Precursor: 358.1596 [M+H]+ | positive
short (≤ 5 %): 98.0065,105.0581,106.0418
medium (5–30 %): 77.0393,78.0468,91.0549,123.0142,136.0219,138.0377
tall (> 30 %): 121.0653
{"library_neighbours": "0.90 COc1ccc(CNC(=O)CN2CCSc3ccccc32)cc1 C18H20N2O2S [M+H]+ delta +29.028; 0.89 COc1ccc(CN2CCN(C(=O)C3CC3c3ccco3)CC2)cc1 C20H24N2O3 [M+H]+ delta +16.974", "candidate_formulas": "C27H19N (+1.6 ppm), C19H23N3O2S (+3.4 ppm), C11H28ClN7S2 (-3.6 ppm), C13H28NO8P (-8.2 ppm); 63 CHNOPSFCl formulas within 10 ppm", "formula": "C19H23N3O2S", "precursor_ion": "C19H24N3O2S+", "fragments": "138.0377 C7H8NS+, 136.0219 C7H6NS+, 123.0142 C6H5NS+, 121.0653 C8H9O+, 91.0549 C7H7+, 78.0468 C6H6+, 77.0393 C6H5+", "diagnostic_ions": "121.0653 = methoxybenzyl; 91.0549 = benzyl/tropylium; 77.0393 = phenyl", "smiles": "COc1ccc(CN(C(=O)NC(c2nccs2)C2CC2)C2CC2)cc1", "name": "1-cyclopropyl-3-[cyclopropyl(1,3-thiazol-2-yl)methyl]-1-[(4-methoxyphenyl)methyl]urea", "instrument": "Bruker timsTOF Pro 2", "collision_energy": "60 eV", "ccs": "186.0"}
